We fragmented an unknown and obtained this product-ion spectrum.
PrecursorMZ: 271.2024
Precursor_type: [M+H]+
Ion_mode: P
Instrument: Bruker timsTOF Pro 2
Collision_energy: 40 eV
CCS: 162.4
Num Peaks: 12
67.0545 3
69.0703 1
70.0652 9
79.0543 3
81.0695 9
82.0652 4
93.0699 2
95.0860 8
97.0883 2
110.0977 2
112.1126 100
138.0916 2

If [M+H]+ is correct, the neutral compound is 271.2024 - 1.0073 = 270.1951 Da.
Formula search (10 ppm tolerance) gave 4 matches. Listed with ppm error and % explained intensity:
C14H26N2O3 +2.9 ppm, 100%
C12H23FN6 -6.3 ppm, 100%
C14H26F4 -7.2 ppm, 0%
C7H23FN8O2 +8.6 ppm, 2%
Same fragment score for C14H26N2O3 and C12H23FN6; reported formula C14H26N2O3 (error +2.9 ppm, RDBE 3).
Can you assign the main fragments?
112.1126 C7H14N+, loss of C7H13NO3
95.0860 C7H11+, loss of C7H16N2O3
82.0652 C5H8N+, loss of C9H19NO3
81.0695 C6H9+, loss of C8H18N2O3
70.0652 C4H8N+, loss of C10H19NO3
Annotation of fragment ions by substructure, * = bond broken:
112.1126 *N(CC(*)(C)C)C1CC1
70.0652 *CN(*)C1CC1
Here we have 3-cyclopropyl-3-(2-hydroxy-2-methylpropyl)-1-(oxepan-4-yl)urea, C14H26N2O3, whose SMILES is CC(C)(O)CN(C(=O)NC1CCCOCC1)C1CC1.
